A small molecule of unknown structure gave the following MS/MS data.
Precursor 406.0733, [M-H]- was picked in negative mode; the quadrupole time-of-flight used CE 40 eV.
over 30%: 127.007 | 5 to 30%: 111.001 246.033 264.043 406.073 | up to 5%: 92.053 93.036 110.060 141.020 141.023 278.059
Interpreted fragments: 246.033 C13H9ClNO2-, 127.007 C5H4ClN2-, 111.001 C6H4Cl-
Any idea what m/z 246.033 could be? C13H9ClNO2-
Product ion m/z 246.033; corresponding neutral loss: C6H9ClN2O
MolecularFormula: C19H19Cl2N3O3
Structure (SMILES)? COc1ccc(Cl)cc1C(=O)N1CCC(C(=O)Nc2ccc(Cl)cn2)CC1
